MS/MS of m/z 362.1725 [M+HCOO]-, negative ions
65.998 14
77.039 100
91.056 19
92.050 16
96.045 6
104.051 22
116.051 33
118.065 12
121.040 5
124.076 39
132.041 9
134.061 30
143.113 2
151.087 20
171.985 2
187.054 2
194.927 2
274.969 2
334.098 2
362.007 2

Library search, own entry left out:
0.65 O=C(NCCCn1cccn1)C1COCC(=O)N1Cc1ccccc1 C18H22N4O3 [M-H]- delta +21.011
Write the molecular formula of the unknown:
C17H23N3O3
Best-matching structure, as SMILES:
CCc1noc(CC)c1CNC(=O)NCc1ccccc1CO
MS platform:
Bruker timsTOF Pro 2
Which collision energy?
60 eV
Collision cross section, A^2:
185.8
